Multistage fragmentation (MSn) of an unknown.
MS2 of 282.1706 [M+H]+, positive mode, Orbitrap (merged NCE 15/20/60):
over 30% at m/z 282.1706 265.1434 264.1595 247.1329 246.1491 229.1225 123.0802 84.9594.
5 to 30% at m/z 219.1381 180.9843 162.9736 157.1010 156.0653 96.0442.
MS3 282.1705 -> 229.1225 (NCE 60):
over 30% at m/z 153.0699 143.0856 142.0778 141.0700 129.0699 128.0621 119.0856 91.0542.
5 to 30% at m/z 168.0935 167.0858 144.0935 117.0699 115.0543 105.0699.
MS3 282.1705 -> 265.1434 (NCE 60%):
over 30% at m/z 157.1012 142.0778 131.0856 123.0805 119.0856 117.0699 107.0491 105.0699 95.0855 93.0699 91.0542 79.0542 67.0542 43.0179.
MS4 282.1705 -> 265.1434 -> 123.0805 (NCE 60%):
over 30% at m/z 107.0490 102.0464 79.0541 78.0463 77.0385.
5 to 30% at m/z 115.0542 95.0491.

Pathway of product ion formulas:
C15H24NO4+ -(H7NO2)-> C15H17O2+
C15H24NO4+ -(H3N)-> C15H21O4+ -(C7H10O3)-> C8H11O+
FORMULA: C15H23NO4
CLASS: Lipids and lipid-like molecules > Fatty Acyls > Fatty acids and conjugates
NAME: Secocycloheximide A
SMILES: C1C(=CCC(CC(N)=O)CC(=O)O)C(=O)C(C)CC1C
